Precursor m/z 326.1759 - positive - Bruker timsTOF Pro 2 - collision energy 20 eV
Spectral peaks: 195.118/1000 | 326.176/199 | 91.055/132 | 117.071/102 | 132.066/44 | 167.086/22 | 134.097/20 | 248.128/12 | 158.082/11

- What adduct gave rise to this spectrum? [M+H]+
- Precursor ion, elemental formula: C20H24NO3+
- Main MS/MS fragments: 195.118 C15H15+; 117.071 C9H9+; 91.055 C7H7+
- Annotation, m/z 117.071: C9H9+
- Which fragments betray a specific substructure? 91.055 = benzyl/tropylium
- What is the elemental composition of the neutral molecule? C20H23NO3
- Hydrogen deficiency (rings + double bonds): 10
- Which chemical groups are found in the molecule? amide; benzene ring
- Structure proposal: CC(NC(=O)C1COCCO1)C(c1ccccc1)c1ccccc1
